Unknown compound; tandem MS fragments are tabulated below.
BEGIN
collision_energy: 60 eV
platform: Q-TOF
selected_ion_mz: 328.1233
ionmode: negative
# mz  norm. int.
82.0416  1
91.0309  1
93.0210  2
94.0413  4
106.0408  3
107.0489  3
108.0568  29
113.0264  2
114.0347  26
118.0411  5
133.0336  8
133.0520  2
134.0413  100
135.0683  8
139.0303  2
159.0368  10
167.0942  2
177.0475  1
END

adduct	[M-H]-
formula	C16H16FN5O2
name	4-fluoro-2-[(2S,4R)-4-methoxy-2-(1H-1,2,4-triazol-5-yl)pyrrolidine-1-carbonyl]-1H-indole
smiles	COC1CC(c2ncn[nH]2)N(C(=O)c2cc3c(F)cccc3[nH]2)C1
